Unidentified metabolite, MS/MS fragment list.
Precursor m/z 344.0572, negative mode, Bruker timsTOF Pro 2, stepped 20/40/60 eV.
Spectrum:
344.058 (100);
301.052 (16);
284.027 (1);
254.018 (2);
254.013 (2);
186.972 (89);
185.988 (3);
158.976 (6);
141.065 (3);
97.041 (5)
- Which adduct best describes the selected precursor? [M-H]-
- What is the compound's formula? C14H17Cl2N3O3
- Substructures: amide; tertiary amine; urea; benzene ring; morpholine; aryl chloride
- SMILES: CC(C(=O)NC(N)=O)N1CCOC(c2ccc(Cl)c(Cl)c2)C1
